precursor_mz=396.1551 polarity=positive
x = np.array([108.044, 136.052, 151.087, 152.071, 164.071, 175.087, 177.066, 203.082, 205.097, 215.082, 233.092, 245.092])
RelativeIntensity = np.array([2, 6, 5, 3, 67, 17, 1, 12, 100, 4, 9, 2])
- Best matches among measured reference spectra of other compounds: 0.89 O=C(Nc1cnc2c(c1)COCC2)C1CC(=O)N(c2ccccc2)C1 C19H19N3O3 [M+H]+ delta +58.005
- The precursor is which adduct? [M+H]+
- Assigned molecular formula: C21H21N3O5
- Structure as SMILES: O=C(Nc1cnc2c(c1)COCC2)C1CC(=O)N(c2ccc3c(c2)OCCO3)C1
- Instrument: Orbitrap ID-X
- Which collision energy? NCE 60%
